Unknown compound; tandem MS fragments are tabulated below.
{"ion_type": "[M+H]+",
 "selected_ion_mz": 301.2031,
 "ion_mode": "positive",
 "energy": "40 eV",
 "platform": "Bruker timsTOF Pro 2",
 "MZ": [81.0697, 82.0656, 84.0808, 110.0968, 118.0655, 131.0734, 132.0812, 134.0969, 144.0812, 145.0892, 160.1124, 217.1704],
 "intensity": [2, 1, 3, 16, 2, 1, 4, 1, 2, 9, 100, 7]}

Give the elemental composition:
C17H24N4O
Compound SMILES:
Cc1nnc(C(C)N2CCC(Nc3ccccc3C)CC2)o1
